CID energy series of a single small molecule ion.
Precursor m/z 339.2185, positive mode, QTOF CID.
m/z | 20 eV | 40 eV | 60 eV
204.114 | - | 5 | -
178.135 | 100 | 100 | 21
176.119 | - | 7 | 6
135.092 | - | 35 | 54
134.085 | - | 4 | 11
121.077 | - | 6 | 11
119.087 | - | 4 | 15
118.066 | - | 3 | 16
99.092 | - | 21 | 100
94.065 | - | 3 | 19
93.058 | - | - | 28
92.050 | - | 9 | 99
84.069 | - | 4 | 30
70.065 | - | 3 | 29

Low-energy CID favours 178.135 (C10H16N3+), whereas high-energy CID favours 99.092 (C5H11N2+).
Which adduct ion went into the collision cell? [M+H]+. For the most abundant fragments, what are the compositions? 178.135 C10H16N3+, 135.092 C8H11N2+, 134.085 C8H10N2+, 121.077 C7H9N2+, 119.087 C9H11+, 118.066 C8H8N+, 99.092 C5H11N2+, 94.065 C6H8N+. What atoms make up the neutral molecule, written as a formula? C20H26N4O. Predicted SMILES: c1ccc(CCNC(=O)N2CCN(Cc3ccccn3)CC2)cc1C.
